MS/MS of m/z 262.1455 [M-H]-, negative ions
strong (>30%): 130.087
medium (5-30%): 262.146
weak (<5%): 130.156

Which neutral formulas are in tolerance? C8H21N7OS (-0.2 ppm), C15H21NO3 (+2.4 ppm), C9H22N5O2P (+6.3 ppm); 8 CHNOPSFCl formulas within 10 ppm. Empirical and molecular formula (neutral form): C15H21NO3. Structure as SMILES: Cc1ccccc1CC(=O)NC(C(=O)O)C(C)(C)C. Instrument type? Bruker timsTOF Pro 2. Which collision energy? 20 eV. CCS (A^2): 167.1.
